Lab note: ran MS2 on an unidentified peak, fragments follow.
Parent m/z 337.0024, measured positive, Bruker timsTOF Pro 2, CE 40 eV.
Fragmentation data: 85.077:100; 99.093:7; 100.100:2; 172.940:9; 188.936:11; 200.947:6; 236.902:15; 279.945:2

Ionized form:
[M+H]+
Mass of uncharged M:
335.9943
Dominant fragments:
236.902 C6H3BrFO2S+, 172.940 C6H3BrF+, 99.093 C5H11N2+, 85.077 C4H9N2+
Suggest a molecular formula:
C11H14BrFN2O2S
Hydrogen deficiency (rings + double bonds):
5
What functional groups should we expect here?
secondary amine, sulfonamide, benzene ring, piperazine, aryl fluoride, aryl bromide
Annotated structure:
CC1CNCCN1S(=O)(=O)c1ccc(F)cc1Br
